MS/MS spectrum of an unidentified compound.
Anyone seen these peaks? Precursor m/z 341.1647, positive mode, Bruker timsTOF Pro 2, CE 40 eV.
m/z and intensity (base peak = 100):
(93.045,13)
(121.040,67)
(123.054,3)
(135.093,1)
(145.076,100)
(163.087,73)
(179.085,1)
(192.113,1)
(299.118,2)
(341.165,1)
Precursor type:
[M+H]+
Best-matching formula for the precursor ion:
C15H25N4O3S+
Suggest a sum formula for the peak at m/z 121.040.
C6H5N2O+
Proposed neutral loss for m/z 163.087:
C6H14N2O2S
Predicted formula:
C15H24N4O3S
How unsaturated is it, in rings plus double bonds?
6
Best-matching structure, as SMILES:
CC(C)Nc1ncccc1C(=O)N1CCN(S(C)(=O)=O)C(C)C1
State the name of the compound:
3-[(3S)-4-methanesulfonyl-3-methylpiperazine-1-carbonyl]-N-(propan-2-yl)pyridin-2-amine
